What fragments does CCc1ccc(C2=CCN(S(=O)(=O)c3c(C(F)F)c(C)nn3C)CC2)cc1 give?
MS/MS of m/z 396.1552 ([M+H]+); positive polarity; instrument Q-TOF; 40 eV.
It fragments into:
strong (>30%): 146.066 238.046
medium (5-30%): 126.060 131.043 147.074 211.036
weak (<5%): 105.039
Collision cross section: 189.5
